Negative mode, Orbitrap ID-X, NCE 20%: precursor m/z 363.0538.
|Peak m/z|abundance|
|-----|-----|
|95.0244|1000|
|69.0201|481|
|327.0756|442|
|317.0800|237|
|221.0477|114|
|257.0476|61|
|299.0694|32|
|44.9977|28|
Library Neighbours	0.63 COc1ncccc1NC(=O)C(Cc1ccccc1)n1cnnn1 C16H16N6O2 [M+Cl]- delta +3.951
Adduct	[M+Cl]-
Candidate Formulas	C15H13ClN6O (+1.4 ppm), C17H13FN2O4 (-4.7 ppm), C7H17ClF4N6S (-4.9 ppm); 44 CHNOPSFCl formulas within 5 ppm
Formula	C15H13ClN6O
